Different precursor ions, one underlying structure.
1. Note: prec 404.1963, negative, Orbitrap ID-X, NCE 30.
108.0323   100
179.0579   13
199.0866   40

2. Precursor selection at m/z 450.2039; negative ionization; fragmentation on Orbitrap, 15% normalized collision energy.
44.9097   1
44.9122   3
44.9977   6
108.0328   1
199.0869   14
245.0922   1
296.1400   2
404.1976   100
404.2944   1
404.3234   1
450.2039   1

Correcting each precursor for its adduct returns 405.2036 from 404.1963 as [M-H]-; 405.2057 from 450.2039 as [M+HCOO]-.
Question: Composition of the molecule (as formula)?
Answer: C24H27N3O3
Question: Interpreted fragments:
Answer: from the [M-H]- precursor, 199.0866 C12H11N2O-, 108.0323 C5H4N2O-
Question: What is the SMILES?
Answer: CC(C)(COCc1ccccc1)NC(=O)Nc1ccc(=O)n(Cc2ccccc2)c1
